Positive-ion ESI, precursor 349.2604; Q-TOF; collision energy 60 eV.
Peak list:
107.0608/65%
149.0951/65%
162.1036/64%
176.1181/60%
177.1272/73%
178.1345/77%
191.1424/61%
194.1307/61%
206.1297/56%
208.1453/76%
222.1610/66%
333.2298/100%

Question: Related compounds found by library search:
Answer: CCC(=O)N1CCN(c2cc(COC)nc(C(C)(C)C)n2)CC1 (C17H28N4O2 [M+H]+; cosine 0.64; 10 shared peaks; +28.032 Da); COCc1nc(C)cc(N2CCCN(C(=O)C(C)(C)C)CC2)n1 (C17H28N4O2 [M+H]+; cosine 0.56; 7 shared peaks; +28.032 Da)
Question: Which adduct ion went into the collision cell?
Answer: [M+H]+
Question: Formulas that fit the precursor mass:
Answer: C16H33FN4O3 (-1.6 ppm), C19H32N4O2 (+1.7 ppm), C18H37ClN2O2 (-3.5 ppm), C14H30F2N8 (-8.7 ppm), C15H28N10 (+9.4 ppm); 15 CHNOPSFCl formulas within 10 ppm
Question: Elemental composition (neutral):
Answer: C19H32N4O2
Question: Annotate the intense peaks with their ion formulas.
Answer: 333.2298 C18H29N4O2+, 222.1610 C12H20N3O+, 208.1453 C11H18N3O+, 178.1345 C10H16N3+, 107.0608 C6H7N2+
Question: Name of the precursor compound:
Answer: 2-tert-butyl-4-(methoxymethyl)-6-{4-[(oxolan-3-yl)methyl]piperazin-1-yl}pyrimidine
Question: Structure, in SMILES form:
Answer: COCc1cc(N2CCN(CC3CCOC3)CC2)nc(C(C)(C)C)n1
